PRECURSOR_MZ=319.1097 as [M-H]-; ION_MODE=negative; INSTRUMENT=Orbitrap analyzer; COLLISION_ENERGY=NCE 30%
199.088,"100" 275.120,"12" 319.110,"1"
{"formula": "C19H16N2O3", "fragments": "275.120 C18H15N2O-, 199.088 C12H11N2O-", "rdbe": "13", "groups": "carboxylic acid, benzene ring, pyrimidine", "smiles": "c1ccc(C(=O)O)cc1-n1c(C)nc(=O)c(-c2ccccc2)c1C"}
